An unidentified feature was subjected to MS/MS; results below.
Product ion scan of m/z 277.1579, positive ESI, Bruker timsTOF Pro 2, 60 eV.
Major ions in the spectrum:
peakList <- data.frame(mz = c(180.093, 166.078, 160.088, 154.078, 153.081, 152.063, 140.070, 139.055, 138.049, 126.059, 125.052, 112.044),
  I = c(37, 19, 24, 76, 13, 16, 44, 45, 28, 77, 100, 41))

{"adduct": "[M+H]+", "formula": "C13H17FN6", "smiles": "CCc1ncnc(N2CCC(n3ccnn3)CC2)c1F"}
